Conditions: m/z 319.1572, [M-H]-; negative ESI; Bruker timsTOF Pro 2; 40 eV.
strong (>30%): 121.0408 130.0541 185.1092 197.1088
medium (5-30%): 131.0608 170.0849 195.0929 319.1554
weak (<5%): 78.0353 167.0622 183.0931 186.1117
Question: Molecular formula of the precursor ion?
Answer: C19H19N4O-
Question: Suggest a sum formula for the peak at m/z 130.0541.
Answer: C8H6N2-
Question: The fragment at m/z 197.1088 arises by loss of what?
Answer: C6H6N2O
Question: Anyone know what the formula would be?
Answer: C19H20N4O
Question: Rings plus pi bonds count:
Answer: 12
Question: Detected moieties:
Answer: amide; benzene ring; pyridine; piperidine; imidazole
Question: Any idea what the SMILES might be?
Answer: O=C(c1ccncc1)N1CCC(Cc2nc3ccccc3[nH]2)CC1
Question: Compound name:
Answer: 2-{[1-(pyridine-4-carbonyl)piperidin-4-yl]methyl}-1H-1,3-benzodiazole
